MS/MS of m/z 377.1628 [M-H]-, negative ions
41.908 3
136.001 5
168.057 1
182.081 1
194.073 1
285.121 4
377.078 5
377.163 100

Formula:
C18H23FN4O4
Precursor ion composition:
C18H22FN4O4-
Enter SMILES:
c1(C)nc(N2CCN(C(=O)c3ccc(COC(C)C)o3)CC2)[nH]c(=O)c1F
Instrument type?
Orbitrap ID-X
Which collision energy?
20% (normalized)
